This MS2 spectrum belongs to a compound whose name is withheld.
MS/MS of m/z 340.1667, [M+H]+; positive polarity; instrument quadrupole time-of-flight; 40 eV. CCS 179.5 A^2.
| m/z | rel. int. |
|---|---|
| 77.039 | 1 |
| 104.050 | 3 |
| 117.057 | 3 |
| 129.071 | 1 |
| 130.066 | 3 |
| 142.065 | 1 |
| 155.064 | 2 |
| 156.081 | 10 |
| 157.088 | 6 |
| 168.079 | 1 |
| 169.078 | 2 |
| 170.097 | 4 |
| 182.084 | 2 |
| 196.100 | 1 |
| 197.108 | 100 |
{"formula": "C19H21N3O3", "smiles": "O=C1CCC(C(=O)OCc2nn(-c3ccccc3)c3c2CCC3)CN1", "name": "{1-phenyl-1H,4H,5H,6H-cyclopenta[c]pyrazol-3-yl}methyl 6-oxopiperidine-3-carboxylate"}
